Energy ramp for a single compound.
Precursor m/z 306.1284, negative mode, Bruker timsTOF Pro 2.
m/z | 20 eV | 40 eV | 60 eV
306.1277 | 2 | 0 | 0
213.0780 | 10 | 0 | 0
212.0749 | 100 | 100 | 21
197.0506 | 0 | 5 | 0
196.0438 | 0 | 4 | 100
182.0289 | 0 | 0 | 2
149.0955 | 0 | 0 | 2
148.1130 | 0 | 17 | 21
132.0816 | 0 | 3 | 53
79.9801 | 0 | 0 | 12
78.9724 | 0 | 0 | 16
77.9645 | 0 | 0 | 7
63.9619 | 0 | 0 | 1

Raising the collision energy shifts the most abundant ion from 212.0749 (C10H14NO2S-) to 196.0438 (C9H10NO2S-).
{"adduct": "[M-H]-", "fragments": "212.0749 C10H14NO2S-, 196.0438 C9H10NO2S-, 79.9801 H2NO2S-, 78.9724 HNO2S-", "formula": "C15H21N3O2S", "smiles": "c1cc(S(=O)(=O)NC(C)c2cc[nH]n2)ccc1C(C)(C)C", "name": "4-tert-butyl-N-[1-(1H-pyrazol-3-yl)ethyl]benzene-1-sulfonamide"}
